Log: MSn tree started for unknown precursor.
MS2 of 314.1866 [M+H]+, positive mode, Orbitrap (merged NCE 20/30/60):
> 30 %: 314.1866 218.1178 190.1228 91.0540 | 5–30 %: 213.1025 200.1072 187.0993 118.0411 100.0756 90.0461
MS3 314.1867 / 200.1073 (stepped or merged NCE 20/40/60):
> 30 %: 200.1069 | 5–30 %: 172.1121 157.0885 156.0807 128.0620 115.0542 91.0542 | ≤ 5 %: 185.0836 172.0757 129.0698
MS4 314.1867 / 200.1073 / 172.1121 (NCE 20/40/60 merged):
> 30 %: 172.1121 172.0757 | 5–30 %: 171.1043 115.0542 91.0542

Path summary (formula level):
C18H24N3O2+, minus C5H10N2O gives C13H14NO+, minus CO gives C12H14N+
formula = C18H23N3O2
smiles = Cc1cc(C)n(Cc2ccc(C(=O)N3CCC(CO)C3)cc2)n1
